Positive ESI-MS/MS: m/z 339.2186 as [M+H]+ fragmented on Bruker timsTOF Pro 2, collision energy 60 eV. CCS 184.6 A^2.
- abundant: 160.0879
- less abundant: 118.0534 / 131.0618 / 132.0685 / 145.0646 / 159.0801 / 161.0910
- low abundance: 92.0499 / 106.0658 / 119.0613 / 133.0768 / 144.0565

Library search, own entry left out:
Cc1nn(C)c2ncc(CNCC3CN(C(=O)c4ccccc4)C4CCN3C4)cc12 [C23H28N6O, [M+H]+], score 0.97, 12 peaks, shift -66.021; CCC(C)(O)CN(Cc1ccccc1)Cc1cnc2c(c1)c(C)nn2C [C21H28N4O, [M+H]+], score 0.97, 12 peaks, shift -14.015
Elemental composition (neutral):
C20H26N4O
Assigned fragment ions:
160.0879 C9H10N3+; 159.0801 C11H11O+; 145.0646 C10H9O+
What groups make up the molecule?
alcohol, tertiary amine, benzene ring, pyridine, pyrazole
Structure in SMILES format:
Cc1nn(C)c2ncc(CN(Cc3ccccc3)CC(C)(C)O)cc12
Exam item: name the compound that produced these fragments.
1-[benzyl({1,3-dimethyl-1H-pyrazolo[3,4-b]pyridin-5-yl}methyl)amino]-2-methylpropan-2-ol
